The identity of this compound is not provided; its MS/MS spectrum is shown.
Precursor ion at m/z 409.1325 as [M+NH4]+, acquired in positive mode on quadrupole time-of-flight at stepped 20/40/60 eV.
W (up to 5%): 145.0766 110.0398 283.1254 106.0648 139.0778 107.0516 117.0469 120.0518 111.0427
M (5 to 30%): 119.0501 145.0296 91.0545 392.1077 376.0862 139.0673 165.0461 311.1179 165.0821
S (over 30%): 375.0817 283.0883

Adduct [M+NH4]+ -> M = 409.1325 - 18.0338 = 391.0987 Da
10 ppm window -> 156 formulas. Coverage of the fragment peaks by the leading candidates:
C11H15F2N9O3S 0.0 ppm, 100%
C19H19FNO5P +0.5 ppm, 100%
C21H17N3O3S -1.0 ppm, 100%
C18H18FN3O4S -3.9 ppm, 100%
Explained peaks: C18H18FN3O4S ties C21H17N3O3S. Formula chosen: C18H18FN3O4S (-3.9 ppm, RDBE 11).
The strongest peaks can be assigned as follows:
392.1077 C18H19FN3O4S+, loss of ammonia from the adduct (H3N)
375.0817 C18H16FN2O4S+, loss of H6N2
283.0883 C16H12FN2O2+, loss of C2H10N2O2S
165.0821 C9H10FN2+, loss of C9H12N2O4S
165.0461 C8H6FN2O+, loss of C10H16N2O3S
139.0673 C7H8FN2+, loss of C11H14N2O4S
110.0398 C6H5FN+, loss of C12H17N3O4S
91.0545 C7H7+, loss of C11H15FN4O4S; benzyl/tropylium
The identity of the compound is O=C(N)c1ccc(CC(=O)Nc2cc(N3CCCS3(=O)=O)ccc2F)cc1, formula C18H18FN3O4S.
